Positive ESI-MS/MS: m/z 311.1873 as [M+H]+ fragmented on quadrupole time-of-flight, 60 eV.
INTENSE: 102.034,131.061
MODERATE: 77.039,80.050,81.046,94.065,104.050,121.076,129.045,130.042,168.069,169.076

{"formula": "C18H22N4O", "groups": "alcohol, aniline nitrogen, nitrile, benzene ring, pyrrolidine, pyrazole", "name": "4-[(3S,4R)-3-(hydroxymethyl)-4-[1-(propan-2-yl)-1H-pyrazol-4-yl]pyrrolidin-1-yl]benzonitrile", "smiles": "CC(C)n1cc(C2CN(c3ccc(C#N)cc3)CC2CO)cn1"}
